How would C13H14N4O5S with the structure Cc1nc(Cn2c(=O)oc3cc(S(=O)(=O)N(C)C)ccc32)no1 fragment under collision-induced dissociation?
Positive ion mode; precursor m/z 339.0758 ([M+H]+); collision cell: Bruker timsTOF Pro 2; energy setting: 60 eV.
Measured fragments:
strong (>30%): 78.035 90.035 [C6H4N+] 105.046 117.046 133.040
medium (5-30%): 75.024 77.027 84.009 97.040 [C4H5N2O+] 106.031 120.032 125.035 132.057 134.025 [C7H4NO2+] 134.048 174.066 [C9H8N3O+]
CCS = 178.8
